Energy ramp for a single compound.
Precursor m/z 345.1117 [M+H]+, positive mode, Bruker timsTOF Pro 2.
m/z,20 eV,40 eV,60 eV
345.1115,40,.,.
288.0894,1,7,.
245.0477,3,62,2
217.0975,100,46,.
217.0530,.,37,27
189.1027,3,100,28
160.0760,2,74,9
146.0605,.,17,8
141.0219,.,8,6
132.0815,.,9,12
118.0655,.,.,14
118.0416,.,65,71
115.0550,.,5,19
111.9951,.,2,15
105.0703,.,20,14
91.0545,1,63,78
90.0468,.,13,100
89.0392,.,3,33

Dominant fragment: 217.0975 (C12H13N2O2+) at low energy, 90.0468 (C7H6+) at high energy.
Question: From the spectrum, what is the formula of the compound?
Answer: C17H17ClN4O2
Question: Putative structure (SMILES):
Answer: c1cc(CNc2ncccc2Cl)ccc1C(=O)N1CCNC(=O)C1
